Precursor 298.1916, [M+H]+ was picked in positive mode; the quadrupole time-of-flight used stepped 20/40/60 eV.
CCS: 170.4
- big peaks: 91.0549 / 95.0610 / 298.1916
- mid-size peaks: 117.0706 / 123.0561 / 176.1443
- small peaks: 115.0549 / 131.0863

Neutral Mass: 297.1841
Formula: C18H23N3O
Smiles: c1c(CC(=O)N2CCCC2CCc2ccccc2)cnn1C
Name: 2-(1-methyl-1H-pyrazol-4-yl)-1-[2-(2-phenylethyl)pyrrolidin-1-yl]ethan-1-one
